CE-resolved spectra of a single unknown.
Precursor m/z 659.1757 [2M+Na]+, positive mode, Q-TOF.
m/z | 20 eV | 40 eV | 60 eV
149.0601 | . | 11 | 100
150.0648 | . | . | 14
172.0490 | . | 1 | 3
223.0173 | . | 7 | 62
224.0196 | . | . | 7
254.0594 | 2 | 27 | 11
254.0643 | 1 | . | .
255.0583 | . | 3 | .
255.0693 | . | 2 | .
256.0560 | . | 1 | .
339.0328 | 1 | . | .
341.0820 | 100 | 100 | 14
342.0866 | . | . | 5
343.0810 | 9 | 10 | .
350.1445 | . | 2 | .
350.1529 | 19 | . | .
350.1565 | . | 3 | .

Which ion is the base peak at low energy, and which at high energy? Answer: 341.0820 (C17H18NaO4S+) and 149.0601 (C9H9O2+), respectively.
- Product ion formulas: 341.0820 C17H18NaO4S+, 149.0601 C9H9O2+
- Determine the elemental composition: C17H18O4S
- Which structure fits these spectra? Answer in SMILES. Cc1ccccc1CS(=O)(=O)Cc1cccc2c1OCCO2
